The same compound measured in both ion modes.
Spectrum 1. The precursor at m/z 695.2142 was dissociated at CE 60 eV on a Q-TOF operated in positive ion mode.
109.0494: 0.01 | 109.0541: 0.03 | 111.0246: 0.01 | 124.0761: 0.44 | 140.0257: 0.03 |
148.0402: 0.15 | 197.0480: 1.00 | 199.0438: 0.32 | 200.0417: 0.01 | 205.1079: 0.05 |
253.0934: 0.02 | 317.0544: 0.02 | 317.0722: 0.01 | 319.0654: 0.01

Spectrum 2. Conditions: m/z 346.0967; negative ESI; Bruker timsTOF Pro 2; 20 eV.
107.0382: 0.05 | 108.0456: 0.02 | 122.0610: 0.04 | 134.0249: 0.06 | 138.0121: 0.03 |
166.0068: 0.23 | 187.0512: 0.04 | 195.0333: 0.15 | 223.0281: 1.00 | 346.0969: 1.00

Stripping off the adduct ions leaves 347.1035 from 695.2142 as [2M+H]+; 347.1040 from 346.0967 as [M-H]-.
formula: C17H18ClN3O3
fragments: from the [M-H]- precursor, 223.0281 C10H8ClN2O2-; 195.0333 C9H8ClN2O-; 187.0512 C10H7N2O2-; 166.0068 C8H5ClNO-; 134.0249 C7H4NO2-
smiles: CNC(=O)c1ccc(Cl)c(NCC(=O)Nc2ccccc2OC)c1
